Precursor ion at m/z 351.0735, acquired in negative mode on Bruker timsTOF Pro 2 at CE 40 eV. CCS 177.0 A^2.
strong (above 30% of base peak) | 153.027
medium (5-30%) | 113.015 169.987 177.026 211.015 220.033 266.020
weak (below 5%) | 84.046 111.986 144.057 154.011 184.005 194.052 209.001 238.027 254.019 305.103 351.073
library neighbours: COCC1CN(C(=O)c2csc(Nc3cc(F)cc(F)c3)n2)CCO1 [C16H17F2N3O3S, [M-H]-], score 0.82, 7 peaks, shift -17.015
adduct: [M-H]-
neutral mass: 352.0806
formula: C15H14F2N4O2S
fragments: 254.019 C13H5FN3S-; 238.027 C10H6F2N3S-; 211.015 C9H5F2N2S-
smiles: CNC(=O)C1CN(C(=O)c2csc(Nc3cc(F)cc(F)c3)n2)C1
name: 1-{2-[(3,5-difluorophenyl)amino]-1,3-thiazole-4-carbonyl}-N-methylazetidine-3-carboxamide
